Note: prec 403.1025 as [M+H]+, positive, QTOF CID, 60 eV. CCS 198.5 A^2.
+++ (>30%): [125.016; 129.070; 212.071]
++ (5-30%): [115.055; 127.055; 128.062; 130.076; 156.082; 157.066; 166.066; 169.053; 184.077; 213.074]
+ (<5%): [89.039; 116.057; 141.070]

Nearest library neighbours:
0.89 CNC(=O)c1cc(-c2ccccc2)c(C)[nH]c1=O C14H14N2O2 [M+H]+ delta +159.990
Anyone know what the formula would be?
C21H17ClF2N2O2
Substructure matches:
amide; benzene ring; pyridine; aryl chloride
Structure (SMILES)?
Cc1[nH]c(=O)c(C(=O)NCC(F)(F)c2ccc(Cl)cc2)cc1-c1ccccc1
